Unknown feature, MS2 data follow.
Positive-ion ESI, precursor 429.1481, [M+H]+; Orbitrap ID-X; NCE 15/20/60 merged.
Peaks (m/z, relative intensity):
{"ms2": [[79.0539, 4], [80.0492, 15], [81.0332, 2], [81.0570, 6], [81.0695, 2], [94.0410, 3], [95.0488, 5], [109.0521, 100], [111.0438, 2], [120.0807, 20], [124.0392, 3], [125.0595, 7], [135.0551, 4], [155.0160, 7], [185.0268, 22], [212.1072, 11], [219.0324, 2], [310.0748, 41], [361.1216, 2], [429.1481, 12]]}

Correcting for [M+H]+, the parent compound comes out at 429.1481 - 1.0073 = 428.1408 Da.
Formula: C22H24N2O5S, +0.5 ppm, RDBE 12 (one of 116 candidates at 5 ppm).
Annotated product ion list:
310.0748 C14H16NO5S+, loss of C8H9N
185.0268 C8H9O3S+, loss of C14H16N2O2
120.0807 C8H10N+, loss of C14H15NO5S
109.0521 C6H7NO+, loss of C16H18NO4S
80.0492 C5H6N+, loss of C17H19NO5S
Proposed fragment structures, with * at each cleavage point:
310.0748 *C(CNS(=O)(=O)c1cc(OC)ccc1OC)c1ccco1
120.0807 *N1CCc2ccccc21
109.0521 *NCC(*)c1ccco1
The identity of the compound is COc1ccc(OC)c(S(=O)(=O)NCC(c2ccco2)N2CCc3ccccc32)c1, formula C22H24N2O5S.
